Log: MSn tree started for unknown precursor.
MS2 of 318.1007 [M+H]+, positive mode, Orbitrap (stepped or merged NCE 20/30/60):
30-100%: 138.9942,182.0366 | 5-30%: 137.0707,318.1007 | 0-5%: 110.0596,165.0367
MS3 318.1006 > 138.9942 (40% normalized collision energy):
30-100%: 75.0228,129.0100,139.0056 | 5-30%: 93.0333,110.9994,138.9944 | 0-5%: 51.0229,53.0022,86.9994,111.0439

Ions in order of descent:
C16H17ClN3O2+ -(C9H13N3O)-> C7H4ClO+
{"formula": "C16H16ClN3O2", "smiles": "O=C(NCCn1cnc(C2CC2)cc1=O)c1ccc(Cl)cc1"}
